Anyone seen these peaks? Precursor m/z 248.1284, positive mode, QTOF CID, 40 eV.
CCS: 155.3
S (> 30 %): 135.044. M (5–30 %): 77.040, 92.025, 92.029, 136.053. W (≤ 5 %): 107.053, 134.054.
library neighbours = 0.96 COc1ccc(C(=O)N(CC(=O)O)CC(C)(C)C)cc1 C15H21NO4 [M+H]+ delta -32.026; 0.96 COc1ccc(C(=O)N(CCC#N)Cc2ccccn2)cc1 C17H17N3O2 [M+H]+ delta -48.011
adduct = [M+H]+
candidate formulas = C14H17NO3 (+1.1 ppm), C9H18ClN5O (+4.6 ppm), C8H18N5O2P (+5.3 ppm), C12H14FN5 (-8.9 ppm); 9 CHNOPSFCl formulas within 10 ppm
formula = C14H17NO3
smiles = Cc1ccccc1CCC(=O)NC1(C(=O)O)CC1
